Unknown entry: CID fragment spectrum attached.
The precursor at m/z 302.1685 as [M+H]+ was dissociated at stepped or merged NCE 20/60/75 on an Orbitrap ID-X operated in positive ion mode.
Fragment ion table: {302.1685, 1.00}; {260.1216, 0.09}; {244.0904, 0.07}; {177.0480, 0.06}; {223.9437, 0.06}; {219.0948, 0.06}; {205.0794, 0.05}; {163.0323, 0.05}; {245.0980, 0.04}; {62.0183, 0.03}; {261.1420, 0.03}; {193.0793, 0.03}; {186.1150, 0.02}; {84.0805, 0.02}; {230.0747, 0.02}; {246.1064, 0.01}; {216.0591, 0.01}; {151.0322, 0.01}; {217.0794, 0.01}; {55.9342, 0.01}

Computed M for [M+H]+: 302.1685 - 1.0073 = 301.1612
Of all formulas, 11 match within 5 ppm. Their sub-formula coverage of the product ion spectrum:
C17H23N3S -0.2 ppm, 90%
C9H19N9O3 +0.5 ppm, 77%
C7H21F2N9S +1.2 ppm, 80%
The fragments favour C17H23N3S (-0.2 ppm; RDBE 8).
Interpreting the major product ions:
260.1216 C14H18N3S+, loss of C3H6
244.0904 C13H14N3S+, loss of C4H10
219.0948 C12H15N2S+, loss of C5H9N
205.0794 C11H13N2S+, loss of C6H11N
177.0480 C9H9N2S+, loss of C8H15N
Identified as Cc1nc(N2CCCCC2)c2c3c(sc2n1)CC(C)CC3 (molecular formula C17H23N3S).
